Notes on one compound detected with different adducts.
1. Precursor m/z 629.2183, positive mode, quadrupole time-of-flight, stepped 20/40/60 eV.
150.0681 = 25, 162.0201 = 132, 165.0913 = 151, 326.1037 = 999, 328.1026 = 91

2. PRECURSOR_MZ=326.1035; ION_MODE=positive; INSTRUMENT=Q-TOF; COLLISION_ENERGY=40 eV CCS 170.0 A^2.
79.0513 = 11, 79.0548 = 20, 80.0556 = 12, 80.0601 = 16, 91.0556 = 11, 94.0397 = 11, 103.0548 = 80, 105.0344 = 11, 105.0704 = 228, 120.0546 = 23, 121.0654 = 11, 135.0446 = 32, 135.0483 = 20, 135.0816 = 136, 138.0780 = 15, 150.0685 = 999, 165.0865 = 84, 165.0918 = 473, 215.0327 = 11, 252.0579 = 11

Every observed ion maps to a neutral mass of 303.1145 from 629.2183 as [2M+Na]+; 303.1143 from 326.1035 as [M+Na]+.
1. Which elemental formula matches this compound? C13H21NO5S
2. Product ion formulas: from the [M+Na]+ precursor, 165.0918 C10H13O2+; 150.0685 C9H10O2+; 135.0816 C9H11O+; 105.0704 C8H9+; 103.0548 C8H7+
3. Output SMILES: COCCS(=O)(=O)NC(C)c1cc(OC)ccc1OC
